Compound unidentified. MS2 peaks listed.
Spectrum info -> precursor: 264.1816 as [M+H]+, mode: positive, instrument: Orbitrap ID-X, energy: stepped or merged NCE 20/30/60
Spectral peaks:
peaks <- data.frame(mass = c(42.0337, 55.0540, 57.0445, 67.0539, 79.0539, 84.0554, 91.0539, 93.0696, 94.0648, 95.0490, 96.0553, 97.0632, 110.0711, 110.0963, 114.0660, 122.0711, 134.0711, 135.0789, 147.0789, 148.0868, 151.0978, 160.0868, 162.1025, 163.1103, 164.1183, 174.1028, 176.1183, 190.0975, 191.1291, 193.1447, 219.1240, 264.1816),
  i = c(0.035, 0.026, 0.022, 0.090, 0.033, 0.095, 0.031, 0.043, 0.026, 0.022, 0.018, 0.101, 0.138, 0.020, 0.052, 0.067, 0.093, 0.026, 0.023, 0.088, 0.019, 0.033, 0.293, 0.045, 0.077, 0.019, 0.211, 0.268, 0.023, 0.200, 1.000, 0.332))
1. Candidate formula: C13H21N5O
2. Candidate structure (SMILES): CCNC(=O)N1CC(c2n[nH]c(C)n2)C(C2CC2)C1
